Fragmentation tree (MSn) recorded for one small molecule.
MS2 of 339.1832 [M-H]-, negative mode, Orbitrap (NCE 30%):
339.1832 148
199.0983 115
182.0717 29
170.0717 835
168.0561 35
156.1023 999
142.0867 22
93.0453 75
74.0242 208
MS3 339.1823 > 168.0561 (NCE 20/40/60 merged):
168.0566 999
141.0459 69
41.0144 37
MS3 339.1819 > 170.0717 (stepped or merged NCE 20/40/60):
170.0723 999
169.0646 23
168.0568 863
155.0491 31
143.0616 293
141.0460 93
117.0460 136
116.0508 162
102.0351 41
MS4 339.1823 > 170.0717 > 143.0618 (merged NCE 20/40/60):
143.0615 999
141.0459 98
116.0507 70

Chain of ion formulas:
C19H23N4O2- -(C9H17NO2)-> C10H6N3-
C19H23N4O2- -(C9H15NO2)-> C10H8N3- -(CHN)-> C9H7N2-
- Best-fit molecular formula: C19H24N4O2
- Give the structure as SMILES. O=C(COC1CCCCC1)N1CCc2[nH]cnc2C1c1cccnc1
